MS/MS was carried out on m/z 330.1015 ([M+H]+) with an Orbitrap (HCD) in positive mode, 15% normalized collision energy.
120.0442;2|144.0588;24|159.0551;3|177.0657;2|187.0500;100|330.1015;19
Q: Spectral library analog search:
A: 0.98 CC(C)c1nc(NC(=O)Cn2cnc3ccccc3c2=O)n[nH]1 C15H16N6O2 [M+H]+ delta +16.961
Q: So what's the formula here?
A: C15H15N5O2S
Q: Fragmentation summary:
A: 187.0500 C10H7N2O2+, 144.0588 C5H10N3S+
Q: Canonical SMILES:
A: CCCc1nnc(NC(=O)Cn2cnc3ccccc3c2=O)s1
